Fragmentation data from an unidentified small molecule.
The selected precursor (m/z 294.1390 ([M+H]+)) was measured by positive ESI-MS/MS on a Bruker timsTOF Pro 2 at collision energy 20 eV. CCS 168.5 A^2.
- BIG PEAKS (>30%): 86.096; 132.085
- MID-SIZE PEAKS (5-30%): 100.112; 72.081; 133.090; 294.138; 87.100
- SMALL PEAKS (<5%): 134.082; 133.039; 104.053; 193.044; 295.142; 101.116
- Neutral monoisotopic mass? 293.1310
- Precursor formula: C13H20N5OS+
- Exercise: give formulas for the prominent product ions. 132.085 C6H14NS+, 100.112 C6H14N+, 86.096 C5H12N+, 72.081 C4H10N+
- m/z 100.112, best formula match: C6H14N+
- Which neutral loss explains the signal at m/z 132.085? C7H6N4O
- Give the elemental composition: C13H19N5OS
- Unsaturation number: 7
- Which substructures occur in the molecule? phenol; tertiary amine; thioether; benzene ring
- SMILES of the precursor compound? CCN(CC)CCSc1nnnn1-c1ccc(O)cc1
